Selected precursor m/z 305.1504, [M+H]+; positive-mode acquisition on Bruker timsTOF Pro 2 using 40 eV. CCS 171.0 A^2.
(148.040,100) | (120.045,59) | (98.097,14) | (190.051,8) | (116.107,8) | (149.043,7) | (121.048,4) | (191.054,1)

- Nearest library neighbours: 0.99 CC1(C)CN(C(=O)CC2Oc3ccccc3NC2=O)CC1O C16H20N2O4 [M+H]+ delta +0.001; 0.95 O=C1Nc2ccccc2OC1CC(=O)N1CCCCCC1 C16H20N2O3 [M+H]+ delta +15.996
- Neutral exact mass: 304.1423
- Elemental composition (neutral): C16H20N2O4
- Degree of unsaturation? 8
- What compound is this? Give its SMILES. CC1CN(C(=O)CC2Oc3ccccc3NC2=O)CCC1O
